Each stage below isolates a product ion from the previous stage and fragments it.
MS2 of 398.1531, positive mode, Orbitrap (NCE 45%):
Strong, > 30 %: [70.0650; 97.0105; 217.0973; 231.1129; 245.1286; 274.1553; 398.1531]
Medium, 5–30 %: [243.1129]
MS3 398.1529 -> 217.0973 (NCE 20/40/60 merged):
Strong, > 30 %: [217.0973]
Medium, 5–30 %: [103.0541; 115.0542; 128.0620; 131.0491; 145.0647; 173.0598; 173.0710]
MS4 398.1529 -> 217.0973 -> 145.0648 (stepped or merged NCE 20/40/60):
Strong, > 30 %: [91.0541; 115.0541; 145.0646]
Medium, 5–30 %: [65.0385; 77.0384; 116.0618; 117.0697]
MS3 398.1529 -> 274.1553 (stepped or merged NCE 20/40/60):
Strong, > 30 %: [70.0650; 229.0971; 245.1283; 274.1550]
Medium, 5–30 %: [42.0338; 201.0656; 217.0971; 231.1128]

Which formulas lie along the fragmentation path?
C21H24N3O3S+ -(C9H11NOS)-> C12H13N2O2+
C21H24N3O3S+ -(C6H4OS)-> C15H20N3O2+
{"adduct": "[M+H]+", "formula": "C21H23N3O3S", "smiles": "COc1ccc(-c2cc3n(n2)CCCN(C(=O)Cc2cccs2)C3)cc1OC"}
